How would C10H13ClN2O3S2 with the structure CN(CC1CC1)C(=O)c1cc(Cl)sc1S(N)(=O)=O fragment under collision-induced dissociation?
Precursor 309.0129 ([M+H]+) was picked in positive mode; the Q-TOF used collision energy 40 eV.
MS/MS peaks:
87.995:15 104.957:48 131.967:28 147.962:16 205.914:18[C5HClNO2S2+] 208.913:88[C5H2ClO3S2+] 223.925:100[C5H3ClNO3S2+] 237.940:81[C6H5ClNO3S2+]
